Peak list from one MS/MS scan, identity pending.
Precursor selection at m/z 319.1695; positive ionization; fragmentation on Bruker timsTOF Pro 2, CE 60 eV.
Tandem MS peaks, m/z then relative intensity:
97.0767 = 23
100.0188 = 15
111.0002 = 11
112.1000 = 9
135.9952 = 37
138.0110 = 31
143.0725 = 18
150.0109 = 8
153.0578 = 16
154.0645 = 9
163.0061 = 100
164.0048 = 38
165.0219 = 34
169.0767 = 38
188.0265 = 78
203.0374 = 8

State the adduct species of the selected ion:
[M+H]+
Composition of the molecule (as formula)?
C17H23ClN4
Connectivity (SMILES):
CCN1CCN(C2CCN(c3cc(Cl)ccc3C#N)C2)CC1
